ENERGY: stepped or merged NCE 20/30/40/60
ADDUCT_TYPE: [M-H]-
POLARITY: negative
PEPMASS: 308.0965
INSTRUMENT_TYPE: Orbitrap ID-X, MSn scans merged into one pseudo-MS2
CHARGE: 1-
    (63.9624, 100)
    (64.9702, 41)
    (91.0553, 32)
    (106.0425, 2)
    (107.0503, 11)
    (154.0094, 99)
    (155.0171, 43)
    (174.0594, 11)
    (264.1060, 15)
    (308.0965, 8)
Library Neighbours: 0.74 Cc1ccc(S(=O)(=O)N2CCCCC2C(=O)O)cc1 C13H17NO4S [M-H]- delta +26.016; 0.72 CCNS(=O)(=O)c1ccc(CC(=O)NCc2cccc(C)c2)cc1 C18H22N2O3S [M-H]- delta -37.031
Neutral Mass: 309.1035
Formula: C15H19NO4S
Fragments: 155.0171 C7H7O2S-; 154.0094 C7H6O2S-; 91.0553 C7H7-; 64.9702 HO2S-; 63.9624 O2S-
Smiles: CC1=CC(C)CN(S(=O)(=O)c2ccc(C(=O)O)c(C)c2)C1
